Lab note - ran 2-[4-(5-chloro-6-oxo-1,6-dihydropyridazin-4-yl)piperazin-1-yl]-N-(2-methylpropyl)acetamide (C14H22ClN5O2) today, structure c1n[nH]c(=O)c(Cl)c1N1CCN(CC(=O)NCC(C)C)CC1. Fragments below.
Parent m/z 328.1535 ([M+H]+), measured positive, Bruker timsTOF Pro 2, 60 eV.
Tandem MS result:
155.9966, 100 <C5H3ClN3O+>; 192.1007, 57; 184.0274, 45 <C7H7ClN3O+>; 70.0653, 36 <C4H8N+>; 177.0776, 34 <C8H9N4O+>; 212.0464, 33; 128.9853, 29 <C4H2ClN2O+>; 98.0839, 23 <C5H10N2+>; 191.0933, 18 <C9H11N4O+>; 97.0760, 16 <C5H9N2+>; 82.0653, 14 <C5H8N+>; 163.0625, 12; 154.0059, 12
Ion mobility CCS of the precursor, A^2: 186.3
